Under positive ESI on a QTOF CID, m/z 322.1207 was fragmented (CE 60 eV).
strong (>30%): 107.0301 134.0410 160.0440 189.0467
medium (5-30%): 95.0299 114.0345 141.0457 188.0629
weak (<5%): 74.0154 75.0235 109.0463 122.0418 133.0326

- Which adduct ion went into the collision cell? [M+H]+
- Provide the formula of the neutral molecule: C15H16FN3O4
- Which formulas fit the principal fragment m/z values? 189.0467 C10H6FN2O+, 188.0629 C10H7FN3+, 160.0440 C9H5FN2+, 95.0299 C6H4F+, 75.0235 C6H3+
- Are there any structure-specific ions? 109.0463 = fluorobenzyl
- Annotation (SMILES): COCC(C)(NC(=O)c1ccn(-c2cccc(F)c2)n1)C(=O)O
- Name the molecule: 2-{[1-(3-fluorophenyl)-1H-pyrazol-3-yl]formamido}-3-methoxy-2-methylpropanoic acid
